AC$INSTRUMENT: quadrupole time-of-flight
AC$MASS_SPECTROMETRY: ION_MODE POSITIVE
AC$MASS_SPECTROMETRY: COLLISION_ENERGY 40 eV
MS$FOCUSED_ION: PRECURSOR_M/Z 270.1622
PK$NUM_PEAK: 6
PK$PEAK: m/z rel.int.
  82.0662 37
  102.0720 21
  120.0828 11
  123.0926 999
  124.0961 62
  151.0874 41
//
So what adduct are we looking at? [M+H]+
Theoretical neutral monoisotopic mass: 269.1540
Which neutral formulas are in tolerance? C14H24NO2P (+1.7 ppm), C11H25FNO3P (-2.5 ppm), C13H20FN3O2 (+3.6 ppm), C13H23N3OS (-4.7 ppm), C10H24FN3O2S (-8.9 ppm); 11 CHNOPSFCl formulas within 10 ppm
Proposed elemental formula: C13H20FN3O2
Major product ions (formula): 82.0662 C5H8N+
Contained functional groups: amide; alcohol; pyrrolidine; pyrazole
What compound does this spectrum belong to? 1-[(2S,4S)-4-fluoro-2-(hydroxymethyl)pyrrolidin-1-yl]-2-(1,3,5-trimethyl-1H-pyrazol-4-yl)ethan-1-one
Structure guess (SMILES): Cc1nn(C)c(C)c1CC(=O)N1CC(F)CC1CO
